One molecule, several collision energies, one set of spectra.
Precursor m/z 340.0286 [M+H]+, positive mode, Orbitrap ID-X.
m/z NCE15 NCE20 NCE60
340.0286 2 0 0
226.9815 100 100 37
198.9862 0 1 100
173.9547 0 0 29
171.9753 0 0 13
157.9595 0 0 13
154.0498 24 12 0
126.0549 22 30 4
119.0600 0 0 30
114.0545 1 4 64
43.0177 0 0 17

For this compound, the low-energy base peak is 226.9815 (C8H8BrN2O+) and the high-energy base peak is 198.9862 (C7H8BrN2+).
FORMULA	C13H14BrN3O3
SMILES	Cc1cc(COCC(=O)N(C)c2ccc(Br)cn2)no1
